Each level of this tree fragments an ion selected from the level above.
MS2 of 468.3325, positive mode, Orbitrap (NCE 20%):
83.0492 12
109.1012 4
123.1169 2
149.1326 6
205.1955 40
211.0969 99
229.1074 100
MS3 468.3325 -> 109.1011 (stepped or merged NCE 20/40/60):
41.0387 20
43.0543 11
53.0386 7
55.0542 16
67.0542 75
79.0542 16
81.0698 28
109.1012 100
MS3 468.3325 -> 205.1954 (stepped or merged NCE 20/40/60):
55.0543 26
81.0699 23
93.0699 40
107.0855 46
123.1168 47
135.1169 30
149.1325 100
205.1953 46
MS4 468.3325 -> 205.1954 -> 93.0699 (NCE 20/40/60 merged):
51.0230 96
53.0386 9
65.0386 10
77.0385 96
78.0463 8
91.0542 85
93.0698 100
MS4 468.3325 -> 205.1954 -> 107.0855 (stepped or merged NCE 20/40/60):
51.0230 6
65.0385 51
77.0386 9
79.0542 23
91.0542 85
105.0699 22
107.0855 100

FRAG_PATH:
C26H46NO6+ -(C18H33NO6)-> C8H13+
C26H46NO6+ -(C11H21NO6)-> C15H25+ -(C8H16)-> C7H9+
C26H46NO6+ -(C11H21NO6)-> C15H25+ -(C7H14)-> C8H11+
Question: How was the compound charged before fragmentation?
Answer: [M+NH4]+
Question: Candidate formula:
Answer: C26H42O6
Question: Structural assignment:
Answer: C=C1CCCC2(C)CCC(C(C)(C)OC3OC(C)C(O)C(O)C3OC(=O)C(C)=CC)CC12
